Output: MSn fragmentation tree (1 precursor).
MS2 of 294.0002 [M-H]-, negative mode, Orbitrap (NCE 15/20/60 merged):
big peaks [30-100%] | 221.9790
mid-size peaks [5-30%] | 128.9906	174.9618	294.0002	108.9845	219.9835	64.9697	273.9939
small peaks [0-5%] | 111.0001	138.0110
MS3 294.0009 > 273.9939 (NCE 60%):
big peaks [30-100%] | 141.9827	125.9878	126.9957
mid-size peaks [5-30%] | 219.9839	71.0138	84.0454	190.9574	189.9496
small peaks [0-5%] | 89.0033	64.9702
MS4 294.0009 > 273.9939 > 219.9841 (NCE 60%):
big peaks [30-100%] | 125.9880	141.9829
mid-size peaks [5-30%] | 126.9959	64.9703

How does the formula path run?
C10H10ClFNO4S- -(FH)-> C10H9ClNO4S-
1. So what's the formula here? C10H11ClFNO4S
2. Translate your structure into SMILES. Clc1ccc(S(=O)(=O)N(C)CCC(=O)O)c(F)c1
